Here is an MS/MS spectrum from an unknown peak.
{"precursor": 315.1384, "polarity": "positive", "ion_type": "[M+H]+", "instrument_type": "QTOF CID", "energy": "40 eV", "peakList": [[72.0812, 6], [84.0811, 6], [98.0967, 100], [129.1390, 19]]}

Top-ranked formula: C14H22N2O4S. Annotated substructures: phenol, methoxy, tertiary amine, sulfonamide, benzene ring, pyrrolidine. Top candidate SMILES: COc1cccc(O)c1S(=O)(=O)N(C)CCN1CCCC1.
